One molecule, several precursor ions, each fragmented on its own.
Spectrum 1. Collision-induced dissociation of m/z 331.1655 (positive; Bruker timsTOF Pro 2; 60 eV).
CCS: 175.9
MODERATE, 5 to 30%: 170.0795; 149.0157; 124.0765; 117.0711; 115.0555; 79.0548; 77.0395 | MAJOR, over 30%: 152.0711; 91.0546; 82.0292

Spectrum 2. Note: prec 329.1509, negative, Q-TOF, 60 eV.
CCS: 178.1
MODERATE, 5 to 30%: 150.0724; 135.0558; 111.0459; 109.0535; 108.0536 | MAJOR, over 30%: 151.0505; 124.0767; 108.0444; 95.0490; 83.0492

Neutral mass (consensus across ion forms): 330.1582 from 331.1655 as [M+H]+; 330.1582 from 329.1509 as [M-H]-
Formula	C18H22N2O4
Fragments	from the [M+H]+ precursor, 152.0711 C8H10NO2+, 117.0711 C9H9+, 115.0555 C9H7+, 91.0546 C7H7+, 82.0292 C4H4NO+
Smiles	Cc1noc(C(C)C)c1C(=O)NCC(C)(C(=O)O)c1ccccc1
